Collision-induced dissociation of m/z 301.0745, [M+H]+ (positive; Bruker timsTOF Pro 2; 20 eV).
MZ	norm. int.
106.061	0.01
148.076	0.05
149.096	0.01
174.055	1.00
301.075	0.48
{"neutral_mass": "300.0666", "candidate_formulas": "C8H15Cl2FN6O (+1.3 ppm), C16H13ClN2O2 (+2.2 ppm), C8H11F3N4O5 (-3.1 ppm); 55 CHNOPSFCl formulas within 10 ppm", "formula": "C16H13ClN2O2", "smiles": "O=C1CCc2cc(C(=O)Nc3ccc(Cl)cc3)ccc2N1"}
